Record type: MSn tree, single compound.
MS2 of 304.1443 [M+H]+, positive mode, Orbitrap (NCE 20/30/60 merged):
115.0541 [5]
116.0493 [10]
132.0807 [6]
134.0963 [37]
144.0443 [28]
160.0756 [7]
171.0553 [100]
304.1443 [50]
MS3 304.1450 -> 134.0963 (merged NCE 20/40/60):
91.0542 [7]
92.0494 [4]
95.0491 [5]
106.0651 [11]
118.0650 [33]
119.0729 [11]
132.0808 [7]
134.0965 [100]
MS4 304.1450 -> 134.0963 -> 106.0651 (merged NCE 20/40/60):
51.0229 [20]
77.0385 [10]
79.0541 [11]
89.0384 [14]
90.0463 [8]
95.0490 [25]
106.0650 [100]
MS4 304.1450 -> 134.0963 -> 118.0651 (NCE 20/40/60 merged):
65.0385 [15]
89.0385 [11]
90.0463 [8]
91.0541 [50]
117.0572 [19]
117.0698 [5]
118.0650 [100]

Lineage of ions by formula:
C19H18N3O+ -(C10H6N2O)-> C9H12N+ -(C2H4)-> C7H8N+
C19H18N3O+ -(C10H6N2O)-> C9H12N+ -(CH4)-> C8H8N+
Q: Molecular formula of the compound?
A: C19H17N3O
Q: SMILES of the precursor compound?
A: CC1CN(C(=O)c2cn[nH]c2-c2ccccc2)c2ccccc21
